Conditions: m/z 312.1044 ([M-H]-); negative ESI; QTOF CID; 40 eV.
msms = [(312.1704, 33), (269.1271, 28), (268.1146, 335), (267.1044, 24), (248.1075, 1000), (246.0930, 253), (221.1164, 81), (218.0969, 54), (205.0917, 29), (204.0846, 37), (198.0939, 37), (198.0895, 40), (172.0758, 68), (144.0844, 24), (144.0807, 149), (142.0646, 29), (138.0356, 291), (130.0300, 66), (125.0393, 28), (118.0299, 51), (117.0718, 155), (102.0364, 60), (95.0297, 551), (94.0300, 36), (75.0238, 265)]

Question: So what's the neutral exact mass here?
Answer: 313.1114
Question: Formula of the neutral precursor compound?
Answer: C18H16FNO3
Question: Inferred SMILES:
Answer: Cc1ccc2c(c1)CN(C(=O)c1cc(F)cc(C(=O)O)c1)CC2
Question: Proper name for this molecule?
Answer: 3-fluoro-5-(7-methyl-1,2,3,4-tetrahydroisoquinoline-2-carbonyl)benzoic acid
